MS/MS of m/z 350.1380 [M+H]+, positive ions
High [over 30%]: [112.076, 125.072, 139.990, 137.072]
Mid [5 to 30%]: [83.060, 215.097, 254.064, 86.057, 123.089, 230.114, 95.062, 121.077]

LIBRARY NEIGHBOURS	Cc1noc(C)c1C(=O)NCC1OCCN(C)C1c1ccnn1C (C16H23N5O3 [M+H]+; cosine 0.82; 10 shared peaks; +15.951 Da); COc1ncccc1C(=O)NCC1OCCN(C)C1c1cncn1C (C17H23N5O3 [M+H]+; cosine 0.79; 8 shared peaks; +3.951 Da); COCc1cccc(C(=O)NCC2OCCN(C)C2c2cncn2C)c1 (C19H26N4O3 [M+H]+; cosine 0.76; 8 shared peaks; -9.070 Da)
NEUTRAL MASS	349.1306
FORMULA	C16H20ClN5O2
FRAGMENTS	139.990 C6H3ClNO+, 137.072 C7H9N2O+, 125.072 C6H9N2O+, 112.076 C6H10NO+, 83.060 C4H7N2+
SMILES	CN1CCOC(CNC(=O)c2ccncc2Cl)C1c1ccnn1C
INSTRUMENT	Bruker timsTOF Pro 2
COLLISION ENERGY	40 eV
CCS	199.5
